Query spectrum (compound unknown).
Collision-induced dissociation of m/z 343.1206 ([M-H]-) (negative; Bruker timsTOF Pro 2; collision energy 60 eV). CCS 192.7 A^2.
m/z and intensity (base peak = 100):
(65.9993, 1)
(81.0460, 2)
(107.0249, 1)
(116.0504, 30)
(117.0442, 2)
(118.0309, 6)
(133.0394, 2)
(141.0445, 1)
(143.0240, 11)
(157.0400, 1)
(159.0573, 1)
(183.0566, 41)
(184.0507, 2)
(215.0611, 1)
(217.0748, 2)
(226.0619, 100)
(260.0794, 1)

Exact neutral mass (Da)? 344.1273. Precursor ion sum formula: C20H15N4O2-. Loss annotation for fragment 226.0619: C8H7N. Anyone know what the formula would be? C20H16N4O2. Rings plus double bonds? 15. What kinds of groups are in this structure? amide, nitrile, benzene ring, pyrimidine. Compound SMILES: Cc1cc(=O)[nH]c(-c2ccc(NC(=O)c3cccc(CC#N)c3)cc2)n1. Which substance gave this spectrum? 3-(cyanomethyl)-N-[4-(4-methyl-6-oxo-1,6-dihydropyrimidin-2-yl)phenyl]benzamide.
